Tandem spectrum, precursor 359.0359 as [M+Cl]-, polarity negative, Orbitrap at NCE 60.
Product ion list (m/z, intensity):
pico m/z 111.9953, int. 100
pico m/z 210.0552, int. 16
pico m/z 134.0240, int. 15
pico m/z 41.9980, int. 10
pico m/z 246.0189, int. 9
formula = C18H13ClN2O2
smiles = O=C(Nc1ccc(Oc2ccccc2)cc1)c1ccnc(Cl)c1
